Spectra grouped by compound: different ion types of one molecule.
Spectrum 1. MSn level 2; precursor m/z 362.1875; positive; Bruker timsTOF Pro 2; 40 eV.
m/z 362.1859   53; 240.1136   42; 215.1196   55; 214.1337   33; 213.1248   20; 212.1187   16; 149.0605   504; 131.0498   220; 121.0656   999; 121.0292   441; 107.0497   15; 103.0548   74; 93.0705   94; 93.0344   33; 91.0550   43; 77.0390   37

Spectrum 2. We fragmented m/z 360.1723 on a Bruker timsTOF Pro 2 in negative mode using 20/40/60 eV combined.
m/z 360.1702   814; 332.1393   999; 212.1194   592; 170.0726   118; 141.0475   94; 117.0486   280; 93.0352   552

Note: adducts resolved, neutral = 361.1802 from 362.1875 as [M+H]+, 361.1796 from 360.1723 as [M-H]-.
formula	C22H23N3O2
fragments	from the [M+H]+ precursor, 149.0605 C9H9O2+; 131.0498 C9H7O+; 121.0656 C8H9O+; 121.0292 C7H5O2+; 93.0705 C7H9+
name	N-(3-cyclopropyl-4-methyl-1-phenyl-1H-pyrazol-5-yl)-2-ethoxybenzamide
smiles	CCOc1ccccc1C(=O)Nc1c(C)c(C2CC2)nn1-c1ccccc1
